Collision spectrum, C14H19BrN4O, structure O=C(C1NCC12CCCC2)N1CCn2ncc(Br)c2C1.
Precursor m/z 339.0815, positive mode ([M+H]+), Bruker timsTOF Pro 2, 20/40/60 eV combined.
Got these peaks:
77.0396 ... 6.4 C6H5+
79.0553 ... 11.3 C6H7+
81.0710 ... 7.0 C6H9+
95.0865 ... 19.1 C7H11+
109.0660 ... 20.8 C7H9O+
110.0972 ... 40.0 C7H12N+
188.0825 ... 6.3 C10H10N3O+
199.9826 ... 8.2 C6H7BrN3+
201.9981 ... 22.2 C6H9BrN3+
227.9776 ... 11.4 C7H7BrN3O+
310.0555 ... 48.2 C13H17BrN3O+
339.0820 ... 100.0 C14H20BrN4O+
Ion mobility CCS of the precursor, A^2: 168.4
